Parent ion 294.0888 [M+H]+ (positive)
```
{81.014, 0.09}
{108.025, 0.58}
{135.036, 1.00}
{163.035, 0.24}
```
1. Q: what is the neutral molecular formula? C13H12FN3O4
2. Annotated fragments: 135.036 C7H4FN2+
3. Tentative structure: O=C(O)C1COCCN1C(=O)c1cc(F)cc2[nH]cnc12
4. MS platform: Bruker timsTOF Pro 2
5. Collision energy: 60 eV
6. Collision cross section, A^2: 162.3
